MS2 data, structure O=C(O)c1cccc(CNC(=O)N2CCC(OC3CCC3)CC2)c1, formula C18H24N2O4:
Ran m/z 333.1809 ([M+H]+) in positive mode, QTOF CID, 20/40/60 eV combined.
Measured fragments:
77.0383 4%
82.0652 5%
84.0808 100%
102.0914 7%
110.0967 6%
128.0710 16%
134.0606 12%
135.0444 20%
138.1282 49%
156.1386 12%
160.0397 4%
182.1183 19%
243.1132 15%
261.1239 34%
279.1350 9%
333.1816 17%
CCS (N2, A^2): 185.2
